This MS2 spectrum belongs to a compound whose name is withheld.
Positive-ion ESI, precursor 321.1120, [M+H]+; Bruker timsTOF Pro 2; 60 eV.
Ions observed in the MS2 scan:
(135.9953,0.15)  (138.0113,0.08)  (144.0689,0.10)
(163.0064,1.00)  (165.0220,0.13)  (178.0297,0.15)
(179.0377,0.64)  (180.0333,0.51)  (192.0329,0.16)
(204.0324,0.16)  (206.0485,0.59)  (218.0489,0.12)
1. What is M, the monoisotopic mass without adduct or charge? 320.1040
2. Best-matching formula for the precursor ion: C15H18ClN4O2+
3. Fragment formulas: 218.0489 C11H9ClN3+; 206.0485 C10H9ClN3+; 204.0324 C10H7ClN3+; 192.0329 C9H7ClN3+; 180.0333 C8H7ClN3+; 165.0220 C8H6ClN2+; 163.0064 C8H4ClN2+
4. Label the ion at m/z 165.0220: C8H6ClN2+
5. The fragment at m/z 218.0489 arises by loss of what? C4H9NO2
6. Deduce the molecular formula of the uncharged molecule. C15H17ClN4O2
7. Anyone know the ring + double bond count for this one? 9
8. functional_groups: amide, aniline nitrogen, pyridine, morpholine, aryl chloride
9. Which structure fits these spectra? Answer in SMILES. CC(=O)NCC1CN(c2ccc3cc(Cl)cnc3n2)CCO1
10. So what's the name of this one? N-{[4-(6-chloro-1,8-naphthyridin-2-yl)morpholin-2-yl]methyl}acetamide
